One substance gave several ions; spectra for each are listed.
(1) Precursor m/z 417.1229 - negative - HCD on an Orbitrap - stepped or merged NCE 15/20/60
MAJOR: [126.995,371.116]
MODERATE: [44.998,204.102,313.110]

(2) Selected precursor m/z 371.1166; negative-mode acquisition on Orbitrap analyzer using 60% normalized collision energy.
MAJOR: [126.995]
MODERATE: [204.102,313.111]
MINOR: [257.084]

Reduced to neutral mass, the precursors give 372.1247 from 417.1229 as [M+HCOO]-, 372.1239 from 371.1166 as [M-H]-.
FORMULA: C20H21ClN2O3
FRAGMENTS: from the [M+HCOO]- precursor, 371.116 C20H20ClN2O3-; 313.110 C18H18ClN2O-
SMILES: Clc1ccc(OCC(=O)Nc2ccc(C)c(N3CCCCC3=O)c2)cc1
